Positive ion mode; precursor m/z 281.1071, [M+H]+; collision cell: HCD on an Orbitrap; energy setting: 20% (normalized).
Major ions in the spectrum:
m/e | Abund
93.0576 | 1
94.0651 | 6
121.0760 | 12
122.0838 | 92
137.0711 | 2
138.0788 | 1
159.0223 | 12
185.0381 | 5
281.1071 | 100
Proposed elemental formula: C12H16N4O2S. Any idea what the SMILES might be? CCn1cc(S(=O)(=O)N(C)c2cccc(C)n2)cn1. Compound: 1-ethyl-N-methyl-N-(6-methylpyridin-2-yl)-1H-pyrazole-4-sulfonamide.
